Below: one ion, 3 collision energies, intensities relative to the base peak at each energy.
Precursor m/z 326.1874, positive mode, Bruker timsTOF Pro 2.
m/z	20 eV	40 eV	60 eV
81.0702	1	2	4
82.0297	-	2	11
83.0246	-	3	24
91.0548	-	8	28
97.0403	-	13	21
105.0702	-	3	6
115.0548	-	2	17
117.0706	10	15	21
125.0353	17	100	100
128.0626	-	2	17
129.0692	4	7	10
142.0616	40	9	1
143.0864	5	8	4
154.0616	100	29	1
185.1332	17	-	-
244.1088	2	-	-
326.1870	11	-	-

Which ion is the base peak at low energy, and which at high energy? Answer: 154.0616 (C6H8N3O2+) and 125.0353 (C5H5N2O2+), respectively.
Q: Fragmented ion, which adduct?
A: [M+H]+
Q: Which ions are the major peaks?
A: 185.1332 C14H17+, 154.0616 C6H8N3O2+, 142.0616 C5H8N3O2+, 129.0692 C10H9+, 128.0626 C10H8+, 125.0353 C5H5N2O2+, 117.0706 C9H9+, 115.0548 C9H7+
Q: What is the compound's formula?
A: C19H23N3O2
Q: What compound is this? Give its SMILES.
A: C1(c2ccccc2)N(C(=O)Cc2nnc(C)o2)CC12CCCCC2
Q: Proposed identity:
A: 2-(5-methyl-1,3,4-oxadiazol-2-yl)-1-{1-phenyl-2-azaspiro[3.5]nonan-2-yl}ethan-1-one
